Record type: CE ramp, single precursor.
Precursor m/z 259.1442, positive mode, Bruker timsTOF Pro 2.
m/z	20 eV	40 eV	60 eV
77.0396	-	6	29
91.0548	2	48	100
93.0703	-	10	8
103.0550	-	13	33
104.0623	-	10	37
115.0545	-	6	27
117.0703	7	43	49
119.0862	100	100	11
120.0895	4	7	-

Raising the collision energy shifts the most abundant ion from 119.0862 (C9H11+) to 91.0548 (C7H7+).
Adduct: [M+H]+
Fragments: 119.0862 C9H11+, 117.0703 C9H9+, 115.0545 C9H7+, 104.0623 C8H8+, 103.0550 C8H7+, 91.0548 C7H7+, 77.0396 C6H5+
Formula: C15H18N2O2
Name: N-[(2-ethylphenyl)methyl]-2,5-dimethyl-1,3-oxazole-4-carboxamide
Smiles: C(C)c1ccccc1CNC(=O)c1nc(C)oc1C
